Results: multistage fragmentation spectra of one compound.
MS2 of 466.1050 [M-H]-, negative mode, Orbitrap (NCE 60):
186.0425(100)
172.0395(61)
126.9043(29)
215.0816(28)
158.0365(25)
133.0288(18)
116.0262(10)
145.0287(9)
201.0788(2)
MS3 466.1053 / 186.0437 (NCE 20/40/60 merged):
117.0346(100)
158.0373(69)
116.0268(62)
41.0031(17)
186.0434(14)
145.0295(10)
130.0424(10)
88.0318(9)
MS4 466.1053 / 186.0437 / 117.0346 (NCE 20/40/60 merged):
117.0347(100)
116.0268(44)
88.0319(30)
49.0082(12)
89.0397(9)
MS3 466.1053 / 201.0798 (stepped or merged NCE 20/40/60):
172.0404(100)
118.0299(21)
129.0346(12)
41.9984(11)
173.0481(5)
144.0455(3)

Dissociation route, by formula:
C21H19F3N3O4S-, minus C11H13F3NO2S gives C10H6N2O2-
1. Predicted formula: C21H20F3N3O4S
2. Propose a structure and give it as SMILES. CCOc1ccc(-c2ccc(=O)n(CCNS(=O)(=O)c3ccccc3C(F)(F)F)n2)cc1
